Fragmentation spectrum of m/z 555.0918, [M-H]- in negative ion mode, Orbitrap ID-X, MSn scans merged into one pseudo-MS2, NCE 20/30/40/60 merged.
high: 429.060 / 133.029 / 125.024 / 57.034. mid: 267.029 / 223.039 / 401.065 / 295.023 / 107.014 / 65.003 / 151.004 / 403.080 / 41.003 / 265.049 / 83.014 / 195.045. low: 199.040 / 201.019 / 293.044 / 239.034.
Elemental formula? C30H20O11. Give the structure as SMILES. O=C1c2c(O)cc(O)cc2OC(c2ccc(O)c(O)c2)C1c1c(O)cc(O)c2c(=O)cc(-c3ccc(O)cc3)oc12. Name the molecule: 3'-Hydroxy-Volkensiflavon.
